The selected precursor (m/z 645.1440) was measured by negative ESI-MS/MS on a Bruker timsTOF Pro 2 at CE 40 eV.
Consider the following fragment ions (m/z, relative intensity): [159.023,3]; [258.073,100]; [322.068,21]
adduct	[2M-H]-
formula	C11H15F2N3O4S
rdbe	5
groups	carboxylic acid; sulfonamide; piperidine; pyrazole
smiles	FC1(F)CN(S(=O)(=O)c2c(C)n[nH]c2C)CCC1C(=O)O
